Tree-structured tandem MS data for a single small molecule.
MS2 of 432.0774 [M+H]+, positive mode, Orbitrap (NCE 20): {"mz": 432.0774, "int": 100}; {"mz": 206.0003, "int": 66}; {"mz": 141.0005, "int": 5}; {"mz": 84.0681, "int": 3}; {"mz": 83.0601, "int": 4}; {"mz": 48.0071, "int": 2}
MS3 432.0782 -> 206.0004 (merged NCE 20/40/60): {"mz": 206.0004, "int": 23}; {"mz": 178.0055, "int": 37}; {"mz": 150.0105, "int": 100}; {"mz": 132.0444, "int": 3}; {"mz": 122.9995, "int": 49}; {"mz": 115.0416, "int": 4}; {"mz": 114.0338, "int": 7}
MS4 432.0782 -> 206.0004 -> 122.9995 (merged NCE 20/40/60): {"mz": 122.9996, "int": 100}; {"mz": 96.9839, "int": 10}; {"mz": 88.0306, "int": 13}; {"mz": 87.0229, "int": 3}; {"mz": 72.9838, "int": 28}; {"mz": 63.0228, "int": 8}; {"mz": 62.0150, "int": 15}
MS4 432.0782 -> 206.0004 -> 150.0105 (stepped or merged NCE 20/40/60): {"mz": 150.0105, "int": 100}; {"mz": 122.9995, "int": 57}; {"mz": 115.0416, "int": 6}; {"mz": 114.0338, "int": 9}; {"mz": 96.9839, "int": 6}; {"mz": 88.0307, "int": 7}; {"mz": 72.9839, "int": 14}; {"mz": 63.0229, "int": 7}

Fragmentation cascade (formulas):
C20H19ClN3O4S+ -(C10H14N2O2S)-> C10H5ClNO2+ -(C2O2)-> C8H5ClN+
1. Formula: C20H18ClN3O4S
2. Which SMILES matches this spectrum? O=C(c1cc(=O)[nH]c2ccc(Cl)cc12)N1CCN(S(=O)(=O)c2ccccc2)CC1
